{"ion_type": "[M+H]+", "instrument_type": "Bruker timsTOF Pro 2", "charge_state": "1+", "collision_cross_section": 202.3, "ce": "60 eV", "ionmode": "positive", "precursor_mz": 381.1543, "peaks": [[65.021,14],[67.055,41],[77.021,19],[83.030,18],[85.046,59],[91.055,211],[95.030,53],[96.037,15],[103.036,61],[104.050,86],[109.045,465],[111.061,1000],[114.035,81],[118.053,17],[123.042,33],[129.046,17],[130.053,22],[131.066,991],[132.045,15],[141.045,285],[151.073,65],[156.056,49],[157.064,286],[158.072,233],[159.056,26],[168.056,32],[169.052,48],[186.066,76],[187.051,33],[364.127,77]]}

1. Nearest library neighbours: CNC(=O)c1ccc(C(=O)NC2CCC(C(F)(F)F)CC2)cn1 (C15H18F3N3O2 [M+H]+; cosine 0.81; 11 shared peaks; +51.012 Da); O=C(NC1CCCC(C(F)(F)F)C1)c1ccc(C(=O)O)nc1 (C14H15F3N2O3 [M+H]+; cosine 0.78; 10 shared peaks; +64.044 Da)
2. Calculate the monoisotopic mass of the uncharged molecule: 380.1460
3. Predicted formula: C18H19F3N4O2
4. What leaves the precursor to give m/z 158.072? C9H12F3NO2
5. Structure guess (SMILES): NC(=O)c1ccn(-c2ccc(NC(=O)C3CCC(C(F)(F)F)CC3)cc2)n1
